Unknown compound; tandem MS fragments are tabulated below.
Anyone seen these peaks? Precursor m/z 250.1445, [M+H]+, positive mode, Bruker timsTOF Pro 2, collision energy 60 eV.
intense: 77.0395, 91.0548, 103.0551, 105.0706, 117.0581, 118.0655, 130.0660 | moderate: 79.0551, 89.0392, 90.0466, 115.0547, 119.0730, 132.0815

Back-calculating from [M+H]+, 250.1445 - 1.0073 yields a neutral mass of 249.1372 Da.
Entry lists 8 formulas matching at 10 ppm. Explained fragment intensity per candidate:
C14H19NO3 +2.9 ppm, 98%
C12H16FN5 -7.0 ppm, 100%
C7H16FN7O2 +9.1 ppm, 70%
No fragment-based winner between C14H19NO3 and C12H16FN5; C14H19NO3 is assigned (+2.9 ppm, RDBE 6).
Main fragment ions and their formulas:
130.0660 C9H8N+, loss of C5H12O3
118.0655 C8H8N+, loss of C6H12O3
117.0581 C8H7N+, loss of C6H13O3
115.0547 C9H7+, loss of C5H13NO3
105.0706 C8H9+, loss of C6H11NO3
103.0551 C8H7+, loss of C6H13NO3
91.0548 C7H7+, loss of C7H13NO3; benzyl/tropylium
79.0551 C6H7+, loss of C8H13NO3
77.0395 C6H5+, loss of C8H15NO3; phenyl
Structural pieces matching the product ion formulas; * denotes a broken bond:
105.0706 *CC(*)c1ccccc1
103.0551 *CC(*)c1ccccc1
91.0548 *C(*)c1ccccc1
79.0551 *c1ccccc1
Structure: CC1(C)COC(c2ccccc2)CN1CC(=O)O (C14H19NO3).
